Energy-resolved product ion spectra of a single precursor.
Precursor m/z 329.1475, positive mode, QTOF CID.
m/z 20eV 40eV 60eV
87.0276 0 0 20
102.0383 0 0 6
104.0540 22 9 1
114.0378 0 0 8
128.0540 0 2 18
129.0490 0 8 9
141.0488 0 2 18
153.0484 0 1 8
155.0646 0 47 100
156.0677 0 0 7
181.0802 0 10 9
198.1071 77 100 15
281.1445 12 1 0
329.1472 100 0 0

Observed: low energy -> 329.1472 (C14H25N4OS2+) base peak; high energy -> 155.0646 (C7H11N2S+) base peak.
{"adduct": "[M+H]+", "fragments": "281.1445 C13H21N4OS+; 198.1071 C9H16N3S+; 181.0802 C9H13N2S+; 155.0646 C7H11N2S+; 141.0488 C6H9N2S+; 128.0540 C6H10NS+; 104.0540 C4H10NS+; 87.0276 C4H7S+", "formula": "C14H24N4OS2", "smiles": "CSCCC(N)C(=O)N1CCN(c2nc(C)c(C)s2)CC1", "name": "2-amino-1-[4-(4,5-dimethyl-1,3-thiazol-2-yl)piperazin-1-yl]-4-(methylsulfanyl)butan-1-one"}
